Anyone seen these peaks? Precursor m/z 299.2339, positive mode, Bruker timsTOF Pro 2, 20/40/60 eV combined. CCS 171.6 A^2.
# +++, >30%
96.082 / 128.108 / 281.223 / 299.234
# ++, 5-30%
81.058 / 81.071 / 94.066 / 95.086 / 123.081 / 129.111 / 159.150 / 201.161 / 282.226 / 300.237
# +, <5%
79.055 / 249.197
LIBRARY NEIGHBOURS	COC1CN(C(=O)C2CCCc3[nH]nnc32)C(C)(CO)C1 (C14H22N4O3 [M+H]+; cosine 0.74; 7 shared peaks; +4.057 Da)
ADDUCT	[M+H]+
FORMULA	C16H30N2O3
FRAGMENTS	281.223 C16H29N2O2+, 128.108 C7H14NO+, 96.082 C6H10N+, 95.086 C7H11+, 94.066 C6H8N+
SMILES	COC1CC(CN(C)C(=O)CC2(O)CCCCC2)N(C)C1
